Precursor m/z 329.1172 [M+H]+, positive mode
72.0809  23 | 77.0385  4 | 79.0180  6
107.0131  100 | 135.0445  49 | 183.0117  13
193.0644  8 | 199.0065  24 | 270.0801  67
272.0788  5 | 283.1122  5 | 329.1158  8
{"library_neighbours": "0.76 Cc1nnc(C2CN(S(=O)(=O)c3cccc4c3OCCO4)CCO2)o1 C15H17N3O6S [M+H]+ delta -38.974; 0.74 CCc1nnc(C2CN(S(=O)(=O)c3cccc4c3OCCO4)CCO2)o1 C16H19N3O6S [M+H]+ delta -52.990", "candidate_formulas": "C13H26FO2PS2 (+1.0 ppm), C11H21FN2O6S (-1.6 ppm), C14H20N2O5S (+1.9 ppm), C12H22F2N2O2S2 (+2.6 ppm), C12H19F3N2O3S (+9.4 ppm); 67 CHNOPSFCl formulas within 10 ppm", "formula": "C14H20N2O5S", "precursor_ion": "C14H21N2O5S+", "smiles": "CNC(=O)C(NS(=O)(=O)c1cccc2c1OCCO2)C(C)C", "name": "(2S)-2-(2,3-dihydro-1,4-benzodioxine-5-sulfonamido)-N,3-dimethylbutanamide", "instrument": "Bruker timsTOF Pro 2", "collision_energy": "20/40/60 eV combined", "ccs": "170.2"}
